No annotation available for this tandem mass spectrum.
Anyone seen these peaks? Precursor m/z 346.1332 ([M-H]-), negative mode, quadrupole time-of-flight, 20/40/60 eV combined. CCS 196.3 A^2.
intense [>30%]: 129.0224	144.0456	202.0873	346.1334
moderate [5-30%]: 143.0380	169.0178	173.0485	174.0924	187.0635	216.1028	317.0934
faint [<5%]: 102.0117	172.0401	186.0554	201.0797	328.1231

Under [M-H]-, neutral M equals 346.1332 + 1.0073 = 347.1405 Da.
Of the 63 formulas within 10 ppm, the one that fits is C18H22ClN3O2 (+1.2 ppm, RDBE 9).
Product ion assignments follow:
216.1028 C13H14NO2-, loss of C5H7ClN2
202.0873 C12H12NO2-, loss of C6H9ClN2
173.0485 C7H10ClN2O-, loss of C11H11NO
169.0178 C7H6ClN2O-, loss of C11H15NO
144.0456 C9H6NO-, loss of C9H15ClN2O
143.0380 C6H8ClN2-, loss of C12H13NO2
129.0224 C5H6ClN2-, loss of C13H15NO2
Rough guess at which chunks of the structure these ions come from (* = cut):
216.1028 *CC(=O)NC1CC1c1ccc(OCC)cc1
202.0873 *C(=O)NC1CC1c1ccc(OCC)cc1
173.0485 *C(=O)Cn1nc(C)c(Cl)c1C
169.0178 *C(=O)Cn1nc(C)c(Cl)c1C
In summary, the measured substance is c1(C)nn(CC(=O)NC2CC2c2ccc(OCC)cc2)c(C)c1Cl, of composition C18H22ClN3O2.
